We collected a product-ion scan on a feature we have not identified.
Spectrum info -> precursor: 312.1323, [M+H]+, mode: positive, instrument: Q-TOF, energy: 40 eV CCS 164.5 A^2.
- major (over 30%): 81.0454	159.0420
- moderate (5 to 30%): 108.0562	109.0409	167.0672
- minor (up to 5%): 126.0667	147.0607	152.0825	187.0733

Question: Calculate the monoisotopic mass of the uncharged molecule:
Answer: 311.1245
Question: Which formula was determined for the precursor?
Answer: C15H17F3N3O+
Question: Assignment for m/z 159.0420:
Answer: C8H6F3+
Question: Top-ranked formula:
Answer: C15H16F3N3O
Question: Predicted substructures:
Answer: amide; benzene ring; imidazole; trifluoromethyl
Question: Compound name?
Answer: 2-(1H-imidazol-2-yl)-N-{1-[4-(trifluoromethyl)phenyl]propan-2-yl}acetamide
Question: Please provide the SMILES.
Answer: CC(Cc1ccc(C(F)(F)F)cc1)NC(=O)Cc1ncc[nH]1
